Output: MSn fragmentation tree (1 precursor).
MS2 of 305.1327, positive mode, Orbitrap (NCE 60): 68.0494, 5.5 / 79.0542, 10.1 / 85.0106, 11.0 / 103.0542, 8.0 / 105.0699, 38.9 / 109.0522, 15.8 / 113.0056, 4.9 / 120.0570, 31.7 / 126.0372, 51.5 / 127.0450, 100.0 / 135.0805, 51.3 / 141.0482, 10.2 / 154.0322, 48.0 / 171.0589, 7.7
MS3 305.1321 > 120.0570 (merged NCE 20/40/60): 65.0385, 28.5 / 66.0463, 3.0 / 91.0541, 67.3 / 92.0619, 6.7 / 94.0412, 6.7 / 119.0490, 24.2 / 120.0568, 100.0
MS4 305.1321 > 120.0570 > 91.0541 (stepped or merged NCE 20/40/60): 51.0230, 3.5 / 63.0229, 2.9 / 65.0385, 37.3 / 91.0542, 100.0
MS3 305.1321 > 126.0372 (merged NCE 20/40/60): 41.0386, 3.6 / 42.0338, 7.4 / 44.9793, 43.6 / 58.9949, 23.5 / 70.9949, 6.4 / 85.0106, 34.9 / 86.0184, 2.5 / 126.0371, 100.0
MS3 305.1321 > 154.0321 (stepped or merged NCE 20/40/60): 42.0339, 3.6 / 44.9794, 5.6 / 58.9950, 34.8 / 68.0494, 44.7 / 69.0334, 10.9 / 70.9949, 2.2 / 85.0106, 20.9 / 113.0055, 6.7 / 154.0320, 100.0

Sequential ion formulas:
C16H21N2O2S+ -(C8H13N2OS)-> C8H8O+ -(CHO)-> C7H7+
C16H21N2O2S+ -(C10H13NO2)-> C6H8NS+
C16H21N2O2S+ -(C9H13NO)-> C7H8NOS+
{"adduct": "[M+H]+", "formula": "C16H20N2O2S", "smiles": "COc1ccc(CCNC(=O)Cc2sc(C)nc2C)cc1"}
